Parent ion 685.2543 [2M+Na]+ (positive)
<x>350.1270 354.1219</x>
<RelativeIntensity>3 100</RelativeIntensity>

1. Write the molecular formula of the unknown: C20H17N3O2
2. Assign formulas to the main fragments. 354.1219 C20H17N3NaO2+
3. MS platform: Bruker timsTOF Pro 2
4. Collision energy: 20/40/60 eV combined
5. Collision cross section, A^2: 255.5
